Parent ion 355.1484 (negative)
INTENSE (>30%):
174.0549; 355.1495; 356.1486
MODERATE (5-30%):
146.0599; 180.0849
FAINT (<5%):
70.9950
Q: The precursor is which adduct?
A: [M-H]-
Q: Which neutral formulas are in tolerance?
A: C20H24N2O2S (-0.5 ppm), C12H22F6N2O3 (+6.2 ppm), C16H24N2O7 (-7.5 ppm); 69 CHNOPSFCl formulas within 10 ppm
Q: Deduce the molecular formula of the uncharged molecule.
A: C20H24N2O2S
Q: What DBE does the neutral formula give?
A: 10
Q: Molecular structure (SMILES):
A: Cc1nc(C2CCCCC2)sc1C(=O)NC1c2ccccc2CC1O
Q: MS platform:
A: Bruker timsTOF Pro 2
Q: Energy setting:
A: 20/40/60 eV combined
Q: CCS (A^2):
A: 204.2
